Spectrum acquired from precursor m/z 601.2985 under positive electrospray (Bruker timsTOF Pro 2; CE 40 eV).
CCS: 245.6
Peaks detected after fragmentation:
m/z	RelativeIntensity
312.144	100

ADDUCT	[2M+Na]+
FORMULA	C14H19N5O2
